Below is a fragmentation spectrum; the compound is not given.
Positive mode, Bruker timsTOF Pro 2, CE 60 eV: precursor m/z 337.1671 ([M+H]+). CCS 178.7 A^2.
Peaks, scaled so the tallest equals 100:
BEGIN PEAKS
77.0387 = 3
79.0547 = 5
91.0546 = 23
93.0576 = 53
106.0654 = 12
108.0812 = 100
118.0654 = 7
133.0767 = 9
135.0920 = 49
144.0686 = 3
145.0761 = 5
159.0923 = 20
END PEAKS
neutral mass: 336.1586
precursor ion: C19H21N4O2+
diagnostic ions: 77.0387 = phenyl
formula: C19H20N4O2
rdbe: 12
smiles: CC(=O)Nc1ccc(C)cc1NCc1nc(-c2cccc(C)c2)no1
